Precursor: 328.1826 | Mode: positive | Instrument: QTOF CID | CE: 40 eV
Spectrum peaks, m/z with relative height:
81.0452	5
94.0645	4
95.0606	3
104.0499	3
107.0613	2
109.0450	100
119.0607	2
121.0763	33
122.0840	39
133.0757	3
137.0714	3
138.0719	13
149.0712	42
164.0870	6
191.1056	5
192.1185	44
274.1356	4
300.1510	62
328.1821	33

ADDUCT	[M+H]+
FORMULA	C19H22FN3O
SMILES	O=C(C1CCc2cncn2C1)N(Cc1ccccc1F)C1CCC1
